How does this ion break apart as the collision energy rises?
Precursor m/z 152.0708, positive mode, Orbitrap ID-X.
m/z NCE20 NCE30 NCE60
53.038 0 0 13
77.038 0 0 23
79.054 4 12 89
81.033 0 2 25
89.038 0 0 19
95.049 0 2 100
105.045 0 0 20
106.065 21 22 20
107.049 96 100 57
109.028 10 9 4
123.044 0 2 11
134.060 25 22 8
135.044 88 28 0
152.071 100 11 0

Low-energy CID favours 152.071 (C8H10NO2+), whereas high-energy CID favours 95.049 (C6H7O+).
adduct: [M+H-H2O]+
fragments: 135.044 C8H7O2+; 134.060 C8H8NO+; 123.044 C7H7O2+; 107.049 C7H7O+; 106.065 C7H8N+; 95.049 C6H7O+; 89.038 C7H5+; 81.033 C5H5O+
formula: C8H11NO3
np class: Alkaloids > Tyrosine alkaloids > Phenylethylamines
smiles: NCC(O)c1ccc(O)c(O)c1
name: norepinephrine
